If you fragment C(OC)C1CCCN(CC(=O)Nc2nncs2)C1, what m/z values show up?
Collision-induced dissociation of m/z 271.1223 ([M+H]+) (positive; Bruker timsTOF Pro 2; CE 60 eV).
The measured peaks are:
m/e, abundance [%], Annotation
77.0392, 6, C6H5+
79.0558, 10, C6H7+
80.0507, 11, C5H6N+
81.0710, 6, C6H9+
82.0659, 24, C5H8N+
84.0826, 7, C5H10N+
94.0663, 40, C6H8N+
95.0745, 32, C6H9N+
96.0813, 17, C6H10N+
108.0819, 20, C7H10N+
110.0973, 100, C7H12N+
142.1235, 20, C8H16NO+
